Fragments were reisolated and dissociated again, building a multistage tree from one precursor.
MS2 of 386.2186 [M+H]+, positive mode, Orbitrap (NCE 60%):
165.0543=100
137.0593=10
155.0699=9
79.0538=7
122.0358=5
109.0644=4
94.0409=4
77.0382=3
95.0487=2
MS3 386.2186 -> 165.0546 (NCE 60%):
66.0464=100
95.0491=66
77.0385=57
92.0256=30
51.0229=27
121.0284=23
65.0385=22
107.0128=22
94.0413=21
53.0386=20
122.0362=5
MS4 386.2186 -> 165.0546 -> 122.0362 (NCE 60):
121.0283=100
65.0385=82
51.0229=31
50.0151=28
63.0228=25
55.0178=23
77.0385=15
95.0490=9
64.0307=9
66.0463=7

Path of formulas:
C20H28N5O3+ -(C11H19N5)-> C9H9O3+ -(C2H3O)-> C7H6O2+
FORMULA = C20H27N5O3
SMILES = CCNc1cc(C)nc(N2CCN(C(=O)c3ccc(OC)c(OC)c3)CC2)n1
